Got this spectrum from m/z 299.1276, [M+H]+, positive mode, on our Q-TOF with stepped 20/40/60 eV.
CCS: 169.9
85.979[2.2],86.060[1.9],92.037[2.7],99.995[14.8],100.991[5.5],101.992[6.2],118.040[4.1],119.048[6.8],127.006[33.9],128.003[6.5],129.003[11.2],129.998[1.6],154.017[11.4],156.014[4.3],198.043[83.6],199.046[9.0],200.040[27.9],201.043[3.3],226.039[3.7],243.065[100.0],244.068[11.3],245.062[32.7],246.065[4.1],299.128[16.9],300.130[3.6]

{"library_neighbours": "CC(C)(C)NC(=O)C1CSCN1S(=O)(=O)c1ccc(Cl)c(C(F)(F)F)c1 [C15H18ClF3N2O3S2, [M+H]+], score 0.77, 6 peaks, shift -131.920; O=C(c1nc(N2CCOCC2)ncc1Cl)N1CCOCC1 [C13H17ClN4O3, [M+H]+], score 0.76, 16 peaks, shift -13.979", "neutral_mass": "298.1197", "formula": "C13H19ClN4O2", "fragments": "243.065 C9H12ClN4O2+; 198.043 C8H9ClN3O+; 154.017 C6H5ClN3+; 128.003 C4H3ClN3+; 118.040 C6H4N3+", "smiles": "CC(C)(C)NC(=O)c1nc(N2CCOCC2)ncc1Cl"}
